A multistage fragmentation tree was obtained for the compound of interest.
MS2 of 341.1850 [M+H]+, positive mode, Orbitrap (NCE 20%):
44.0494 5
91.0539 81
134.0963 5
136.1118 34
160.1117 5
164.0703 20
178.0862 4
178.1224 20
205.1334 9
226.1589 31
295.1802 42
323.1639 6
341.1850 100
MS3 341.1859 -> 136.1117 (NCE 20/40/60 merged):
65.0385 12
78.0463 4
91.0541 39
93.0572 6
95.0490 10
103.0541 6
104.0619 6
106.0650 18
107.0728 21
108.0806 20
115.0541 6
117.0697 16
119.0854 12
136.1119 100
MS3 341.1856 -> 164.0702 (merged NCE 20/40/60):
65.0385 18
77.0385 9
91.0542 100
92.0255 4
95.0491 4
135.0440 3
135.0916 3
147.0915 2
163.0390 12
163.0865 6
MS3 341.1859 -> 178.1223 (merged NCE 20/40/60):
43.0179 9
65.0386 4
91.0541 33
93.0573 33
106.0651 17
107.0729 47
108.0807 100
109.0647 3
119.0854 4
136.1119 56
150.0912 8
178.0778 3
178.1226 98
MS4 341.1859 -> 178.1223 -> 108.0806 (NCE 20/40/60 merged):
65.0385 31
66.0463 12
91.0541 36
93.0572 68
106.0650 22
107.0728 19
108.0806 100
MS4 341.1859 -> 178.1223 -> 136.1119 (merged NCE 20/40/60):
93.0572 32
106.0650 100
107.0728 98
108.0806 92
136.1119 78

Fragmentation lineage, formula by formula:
C20H25N2O3+ -(C11H11NO3)-> C9H14N+
C20H25N2O3+ -(C11H15NO)-> C9H10NO2+
C20H25N2O3+ -(C9H9NO2)-> C11H16NO+ -(C4H6O)-> C7H10N+
C20H25N2O3+ -(C9H9NO2)-> C11H16NO+ -(C2H2O)-> C9H14N+
Best-fit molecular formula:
C20H24N2O3
Identify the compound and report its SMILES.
CCc1cccc(C)c1NC(=O)CC(NCc1ccccc1)C(=O)O
